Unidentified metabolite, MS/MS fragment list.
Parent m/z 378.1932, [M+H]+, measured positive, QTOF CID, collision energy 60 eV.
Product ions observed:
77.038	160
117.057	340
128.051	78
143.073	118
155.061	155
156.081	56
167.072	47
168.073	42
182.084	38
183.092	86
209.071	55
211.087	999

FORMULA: C21H23N5O2
SMILES: Cc1noc(C2CCCN(C(=O)c3nn(-c4ccccc4)c4c3CCC4)C2)n1
NAME: 3-(3-methyl-1,2,4-oxadiazol-5-yl)-1-{1-phenyl-1H,4H,5H,6H-cyclopenta[c]pyrazole-3-carbonyl}piperidine
